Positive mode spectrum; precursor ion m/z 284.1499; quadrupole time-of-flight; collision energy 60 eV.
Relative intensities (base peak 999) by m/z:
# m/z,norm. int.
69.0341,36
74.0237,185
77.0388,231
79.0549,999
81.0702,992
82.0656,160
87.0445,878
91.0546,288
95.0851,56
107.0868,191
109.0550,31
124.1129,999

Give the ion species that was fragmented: [M+H]+
What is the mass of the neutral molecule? 283.1420
Precursor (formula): C14H22NO5+
Neutral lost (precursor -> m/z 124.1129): C6H8O5
Give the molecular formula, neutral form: C14H21NO5
What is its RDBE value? 5
Which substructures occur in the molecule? carboxylic acid; amide; pyrrolidine
Which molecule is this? 1-(1,4-dioxane-2-carbonyl)-octahydro-1H-indole-2-carboxylic acid
Enter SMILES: O=C(O)C1CC2CCCCC2N1C(=O)C1COCCO1
